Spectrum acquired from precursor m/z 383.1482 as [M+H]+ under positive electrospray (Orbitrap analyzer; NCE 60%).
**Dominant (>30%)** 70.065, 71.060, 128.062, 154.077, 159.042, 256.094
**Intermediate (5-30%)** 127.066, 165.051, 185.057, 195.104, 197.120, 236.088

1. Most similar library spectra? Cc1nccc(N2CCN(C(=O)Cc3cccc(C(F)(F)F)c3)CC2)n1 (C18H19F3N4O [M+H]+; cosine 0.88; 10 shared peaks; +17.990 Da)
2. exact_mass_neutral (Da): 382.1417
3. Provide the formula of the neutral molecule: C18H18F4N4O
4. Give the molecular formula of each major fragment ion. 256.094 C13H13F3NO+, 159.042 C8H6F3+, 154.077 C7H9FN3+
5. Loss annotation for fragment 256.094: C5H6FN3
6. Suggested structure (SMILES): Cc1ncnc(N2CCN(C(=O)Cc3cccc(C(F)(F)F)c3)CC2)c1F
